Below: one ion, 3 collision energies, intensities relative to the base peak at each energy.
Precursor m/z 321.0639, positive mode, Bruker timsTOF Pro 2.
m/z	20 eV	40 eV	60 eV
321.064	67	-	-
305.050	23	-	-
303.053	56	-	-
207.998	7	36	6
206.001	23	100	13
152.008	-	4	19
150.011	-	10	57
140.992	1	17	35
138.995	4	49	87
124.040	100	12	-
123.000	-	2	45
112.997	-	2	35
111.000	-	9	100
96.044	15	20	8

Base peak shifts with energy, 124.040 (C6H6NO2+) first, then 111.000 (C6H4Cl+) at the top of the ramp.
1. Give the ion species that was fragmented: [M+H]+
2. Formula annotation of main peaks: 303.053 C15H12ClN2O3+; 206.001 C10H5ClNO2+; 150.011 C8H5ClN+; 124.040 C6H6NO2+; 111.000 C6H4Cl+; 96.044 C5H6NO+
3. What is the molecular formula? C15H13ClN2O4
4. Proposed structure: O=C(O)C1CCN(C(=O)c2cc(-c3cccc(Cl)c3)on2)C1
